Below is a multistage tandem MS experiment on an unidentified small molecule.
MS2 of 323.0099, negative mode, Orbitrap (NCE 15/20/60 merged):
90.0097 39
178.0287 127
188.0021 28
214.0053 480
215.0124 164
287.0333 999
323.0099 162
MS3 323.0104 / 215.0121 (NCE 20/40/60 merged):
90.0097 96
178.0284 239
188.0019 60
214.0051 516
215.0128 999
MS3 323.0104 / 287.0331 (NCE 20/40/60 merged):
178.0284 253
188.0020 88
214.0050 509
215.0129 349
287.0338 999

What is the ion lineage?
C13H9Cl2N4O2-, minus C3H5ClO2 gives C10H4ClN4-
C13H9Cl2N4O2-, minus ClH gives C13H8ClN4O2-
Adduct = [M-H]-
Formula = C13H10Cl2N4O2
Smiles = C(#N)c1c(C(=O)OCC)nn(-c2ccc(Cl)cc2Cl)c1N
